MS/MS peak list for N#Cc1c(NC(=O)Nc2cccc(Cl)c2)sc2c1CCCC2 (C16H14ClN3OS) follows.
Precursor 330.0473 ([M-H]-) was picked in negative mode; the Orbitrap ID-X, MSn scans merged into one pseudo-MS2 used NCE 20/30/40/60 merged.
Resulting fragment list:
150.038 100
177.048 69
106.066 12
85.012 10
122.007 9
149.030 7
330.046 3
104.051 3
